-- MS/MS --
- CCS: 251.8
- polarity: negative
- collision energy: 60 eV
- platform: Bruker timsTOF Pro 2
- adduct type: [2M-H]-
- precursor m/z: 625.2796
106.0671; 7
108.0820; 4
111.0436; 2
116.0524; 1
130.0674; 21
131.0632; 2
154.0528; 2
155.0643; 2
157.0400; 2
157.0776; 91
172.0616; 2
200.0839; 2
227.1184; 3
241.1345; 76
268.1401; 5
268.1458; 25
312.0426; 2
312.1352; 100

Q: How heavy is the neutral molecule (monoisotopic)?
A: 313.1426
Q: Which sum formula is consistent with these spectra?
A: C17H19N3O3
Q: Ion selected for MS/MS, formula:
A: C34H37N6O6-
Q: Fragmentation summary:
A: 312.1352 C17H18N3O3-; 268.1458 C16H18N3O-; 157.0776 C10H9N2-
Q: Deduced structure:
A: Cc1ccccc1-n1cc(C(=O)NC(C)(C(=O)O)C2CC2)cn1
